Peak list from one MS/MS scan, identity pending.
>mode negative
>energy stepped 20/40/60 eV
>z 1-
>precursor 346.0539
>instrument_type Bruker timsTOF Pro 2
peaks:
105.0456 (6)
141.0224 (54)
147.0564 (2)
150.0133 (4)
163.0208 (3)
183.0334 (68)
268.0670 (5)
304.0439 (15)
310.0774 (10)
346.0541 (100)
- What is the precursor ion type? [M-H]-
- Neutral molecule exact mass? 347.0608
- Formula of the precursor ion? C15H13ClN5OS-
- Major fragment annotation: 310.0774 C15H12N5OS-, 304.0439 C13H11ClN5S-, 183.0334 C8H8ClN2O-, 141.0224 C6H6ClN2-, 105.0456 C6H5N2-
- Deduce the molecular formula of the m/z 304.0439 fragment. C13H11ClN5S-
- Neutral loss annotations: ClH (hydrogen chloride) to 310.0774; C2H2O (ketene) to 304.0439
- Formula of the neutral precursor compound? C15H14ClN5OS
- Unsaturation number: 11
- Groups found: amide; aniline nitrogen; benzene ring; thiophene; aryl chloride
- Molecular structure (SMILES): CC(=O)Nc1ccc(Cl)c(NCc2nc(-c3cccs3)n[nH]2)c1
